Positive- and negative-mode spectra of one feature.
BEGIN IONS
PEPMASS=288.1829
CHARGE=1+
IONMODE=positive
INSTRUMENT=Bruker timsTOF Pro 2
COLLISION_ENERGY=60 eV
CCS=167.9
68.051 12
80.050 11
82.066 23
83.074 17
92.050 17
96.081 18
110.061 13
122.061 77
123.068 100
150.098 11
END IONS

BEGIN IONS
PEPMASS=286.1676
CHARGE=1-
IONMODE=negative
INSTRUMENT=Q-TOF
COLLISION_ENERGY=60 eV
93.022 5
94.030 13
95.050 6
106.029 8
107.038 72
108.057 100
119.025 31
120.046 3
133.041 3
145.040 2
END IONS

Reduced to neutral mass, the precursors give 287.1756 from 288.1829 as [M+H]+; 287.1749 from 286.1676 as [M-H]-.
Neutral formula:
C15H21N5O
Assign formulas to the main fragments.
from the [M+H]+ precursor, 123.068 C5H7N4+; 122.061 C7H8NO+; 96.081 C6H10N+; 92.050 C6H6N+; 82.066 C5H8N+
Annotated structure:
COc1ccnc(CN2CCCCC2c2n[nH]c(C)n2)c1
